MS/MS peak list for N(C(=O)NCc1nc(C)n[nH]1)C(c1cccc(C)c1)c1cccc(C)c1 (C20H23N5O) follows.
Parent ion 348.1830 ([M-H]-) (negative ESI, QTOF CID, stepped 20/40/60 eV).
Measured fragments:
348.183:0.03  111.068:1.00  95.049:0.08  82.041:0.05
CCS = 204.7
